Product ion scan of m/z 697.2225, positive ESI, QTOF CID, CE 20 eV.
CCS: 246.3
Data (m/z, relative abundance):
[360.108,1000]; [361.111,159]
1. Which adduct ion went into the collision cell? [2M+Na]+
2. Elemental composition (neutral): C17H15N5O3
